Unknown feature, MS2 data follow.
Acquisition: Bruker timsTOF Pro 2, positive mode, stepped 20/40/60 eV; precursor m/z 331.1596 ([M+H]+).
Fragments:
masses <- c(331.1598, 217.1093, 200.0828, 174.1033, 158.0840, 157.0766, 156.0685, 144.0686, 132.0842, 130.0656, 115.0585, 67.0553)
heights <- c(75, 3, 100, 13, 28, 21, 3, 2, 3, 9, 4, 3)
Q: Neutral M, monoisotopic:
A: 330.1514
Q: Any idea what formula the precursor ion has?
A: C17H23N4OS+
Q: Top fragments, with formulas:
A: 217.1093 C11H13N4O+; 200.0828 C11H10N3O+; 174.1033 C10H12N3+; 158.0840 C10H10N2+; 157.0766 C10H9N2+; 156.0685 C10H8N2+; 115.0585 C6H11S+; 67.0553 C5H7+
Q: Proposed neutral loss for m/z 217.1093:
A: C6H10S
Q: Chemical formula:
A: C17H22N4OS
Q: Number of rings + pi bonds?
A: 9
Q: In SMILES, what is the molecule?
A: CSC1CCC(NC(=O)NCc2cccc(-n3ccnc3)c2)C1
Q: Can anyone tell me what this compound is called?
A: 1-{[3-(1H-imidazol-1-yl)phenyl]methyl}-3-[3-(methylsulfanyl)cyclopentyl]urea
